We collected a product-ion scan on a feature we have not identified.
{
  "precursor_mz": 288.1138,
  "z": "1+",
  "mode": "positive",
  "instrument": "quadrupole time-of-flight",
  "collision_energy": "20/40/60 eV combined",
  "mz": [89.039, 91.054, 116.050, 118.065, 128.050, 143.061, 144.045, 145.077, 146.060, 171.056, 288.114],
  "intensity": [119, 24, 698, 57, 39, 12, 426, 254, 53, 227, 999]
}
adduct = [M+H]+
formula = C18H13N3O
smiles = O=C(Nc1cnc2ccccc2c1)c1cccc2[nH]ccc12
